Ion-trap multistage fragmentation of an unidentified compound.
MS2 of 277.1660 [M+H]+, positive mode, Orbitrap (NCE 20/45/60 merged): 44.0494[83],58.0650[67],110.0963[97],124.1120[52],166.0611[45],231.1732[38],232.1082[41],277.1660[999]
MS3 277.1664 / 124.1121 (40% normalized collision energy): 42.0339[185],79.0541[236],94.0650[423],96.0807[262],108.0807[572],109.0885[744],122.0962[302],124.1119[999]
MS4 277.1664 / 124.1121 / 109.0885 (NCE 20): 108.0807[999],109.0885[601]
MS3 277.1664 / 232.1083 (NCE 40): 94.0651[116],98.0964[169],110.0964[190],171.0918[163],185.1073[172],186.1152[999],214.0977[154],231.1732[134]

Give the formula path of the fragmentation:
C14H21N4O2+, minus C6H7N3O2 gives C8H14N+, minus CH3 gives C7H11N+
C14H21N4O2+, minus C2H7N gives C12H14N3O2+
{"formula": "C14H20N4O2", "smiles": "Cc1nc(N2CC3CCN(C)CC3C2)ccc1[N+](=O)[O-]"}
